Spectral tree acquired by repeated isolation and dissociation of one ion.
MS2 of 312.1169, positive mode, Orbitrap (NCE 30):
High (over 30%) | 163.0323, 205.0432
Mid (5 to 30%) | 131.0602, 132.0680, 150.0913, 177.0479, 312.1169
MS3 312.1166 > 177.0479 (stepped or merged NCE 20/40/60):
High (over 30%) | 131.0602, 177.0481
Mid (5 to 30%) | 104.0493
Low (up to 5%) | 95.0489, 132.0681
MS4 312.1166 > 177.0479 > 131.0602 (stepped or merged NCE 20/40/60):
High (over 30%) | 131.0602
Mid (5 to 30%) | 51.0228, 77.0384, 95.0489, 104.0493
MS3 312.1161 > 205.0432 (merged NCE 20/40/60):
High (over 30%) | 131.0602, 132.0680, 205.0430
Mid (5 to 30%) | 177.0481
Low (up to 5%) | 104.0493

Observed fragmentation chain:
C17H18N3OS+ -(C8H9NO)-> C9H9N2S+ -(CH2S)-> C8H7N2+
C17H18N3OS+ -(C7H9N)-> C10H9N2OS+
1. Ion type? [M+H]+
2. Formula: C17H17N3OS
3. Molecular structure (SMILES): Cc1ccc(NC(=O)CSCc2nc3ccccc3[nH]2)cc1
